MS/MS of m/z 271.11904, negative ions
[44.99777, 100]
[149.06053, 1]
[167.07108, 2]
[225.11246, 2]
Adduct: [M+HCOO]-
Formula: C12H18O4
Precursor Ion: C13H19O6-
Class: Carbonyl compounds
Np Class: Terpenoids / Meroterpenoids
Groups: ketone, alcohol
Smiles: CC(C)(O)C=CC1=CC(=O)C(C)(O)CC1O
Name: acremine A
Main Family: Bionectriaceae
Instrument: Orbitrap ID-X
Collision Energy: NCE 20
